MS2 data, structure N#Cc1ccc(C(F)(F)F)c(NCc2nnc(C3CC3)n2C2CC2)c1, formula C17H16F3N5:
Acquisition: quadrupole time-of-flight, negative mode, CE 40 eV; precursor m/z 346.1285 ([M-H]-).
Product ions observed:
strong (>30%): 81.047 185.033 [C8H4F3N2-] 170.023 [C8H3F3N-]
medium (5-30%): 266.085 [C14H9FN5-] 184.032 197.034 [C9H4F3N2-] 177.026 [C9H3F2N2-] 185.052 306.116 [C17H13FN5-] 225.066
weak (<5%): 157.020 [C9H2FN2-] 216.061 145.020 [C8H2FN2-] 68.995 [CF3-]
CCS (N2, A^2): 177.6
